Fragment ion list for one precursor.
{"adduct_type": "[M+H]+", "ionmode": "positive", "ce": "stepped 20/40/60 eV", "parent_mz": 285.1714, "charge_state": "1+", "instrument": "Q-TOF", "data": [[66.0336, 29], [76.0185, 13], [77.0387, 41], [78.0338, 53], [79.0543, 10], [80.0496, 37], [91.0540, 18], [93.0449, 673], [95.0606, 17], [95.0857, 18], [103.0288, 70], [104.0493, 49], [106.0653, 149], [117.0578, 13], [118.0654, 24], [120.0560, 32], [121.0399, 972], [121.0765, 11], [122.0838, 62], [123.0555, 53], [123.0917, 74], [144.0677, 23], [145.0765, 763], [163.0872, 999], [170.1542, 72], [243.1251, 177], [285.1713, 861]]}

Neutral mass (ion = [M+H]+): 285.1714 - 1.0073 = 284.1641 Da.
Only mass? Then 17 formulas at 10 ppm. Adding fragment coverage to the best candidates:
C8H22ClFN8 +0.4 ppm, 52%
C16H20N4O +1.5 ppm, 100%
C13H21FN4O2 -2.6 ppm, 81%
C14H25N2O2P -4.4 ppm, 80%
Best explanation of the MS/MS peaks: C16H20N4O (+1.5 ppm, RDBE 9).
Fragment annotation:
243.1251 C13H15N4O+, loss of propene (C3H6)
163.0872 C9H11N2O+, loss of C7H10N2
145.0765 C9H9N2+, loss of C7H12N2O
123.0917 C7H11N2+, loss of C9H10N2O
122.0838 C7H10N2+, loss of C9H11N2O
121.0399 C6H5N2O+, loss of C10H16N2
106.0653 C7H8N+, loss of C9H13N3O
103.0288 C6H3N2+, loss of C10H18N2O
93.0449 C5H5N2+, loss of C11H16N2O
Everything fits CC(C)Nc1ncccc1C(=O)NC(C)c1ccncc1, a C16H20N4O molecule.
